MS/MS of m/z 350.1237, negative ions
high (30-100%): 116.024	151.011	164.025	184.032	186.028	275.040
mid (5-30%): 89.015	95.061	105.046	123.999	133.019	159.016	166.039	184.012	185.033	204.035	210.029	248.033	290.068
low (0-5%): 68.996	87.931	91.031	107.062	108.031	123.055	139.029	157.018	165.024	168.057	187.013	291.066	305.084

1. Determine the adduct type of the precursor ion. [M-H]-
2. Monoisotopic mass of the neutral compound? 351.1307
3. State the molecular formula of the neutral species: C16H16F3N5O
4. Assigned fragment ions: 186.028 C7H3F3N3-, 151.011 C7HF2N2-, 116.024 C6H2N3-
5. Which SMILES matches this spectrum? c1(C(F)(F)F)ccc(C#N)c(NC2CCOC2c2cnn(C)c2C)n1
6. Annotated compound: 2-{[(2R,3S)-2-(1,5-dimethyl-1H-pyrazol-4-yl)oxolan-3-yl]amino}-6-(trifluoromethyl)pyridine-3-carbonitrile
7. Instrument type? Bruker timsTOF Pro 2
8. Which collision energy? 60 eV
9. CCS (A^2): 177.4
